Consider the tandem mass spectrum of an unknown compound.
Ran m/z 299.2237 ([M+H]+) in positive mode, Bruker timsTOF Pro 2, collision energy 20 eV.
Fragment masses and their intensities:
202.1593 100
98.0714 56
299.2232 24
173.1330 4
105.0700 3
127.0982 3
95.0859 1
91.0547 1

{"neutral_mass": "298.2157", "precursor_ion": "C18H27N4+", "fragments": "202.1593 C14H20N+, 173.1330 C13H17+, 98.0714 C4H8N3+", "formula": "C18H26N4", "rdbe": "8", "groups": "secondary amine, benzene ring", "smiles": "C1(NCc2nncn2CC)CCC(C)(c2ccccc2)CC1", "name": "N-[(4-ethyl-4H-1,2,4-triazol-3-yl)methyl]-4-methyl-4-phenylcyclohexan-1-amine"}
